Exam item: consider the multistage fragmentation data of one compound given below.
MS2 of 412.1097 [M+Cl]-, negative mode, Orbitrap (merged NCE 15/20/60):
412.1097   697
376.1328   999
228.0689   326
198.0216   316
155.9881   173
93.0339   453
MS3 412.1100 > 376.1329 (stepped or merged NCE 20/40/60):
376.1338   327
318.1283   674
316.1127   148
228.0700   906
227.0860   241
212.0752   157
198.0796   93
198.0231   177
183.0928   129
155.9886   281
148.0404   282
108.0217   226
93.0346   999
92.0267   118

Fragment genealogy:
C18H23ClN3O4S- -(ClH)-> C18H22N3O4S-
Provide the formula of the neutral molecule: C18H23N3O4S. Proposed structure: CCC(C)NS(=O)(=O)c1ccc(OCC(=O)NCc2ccncc2)cc1.
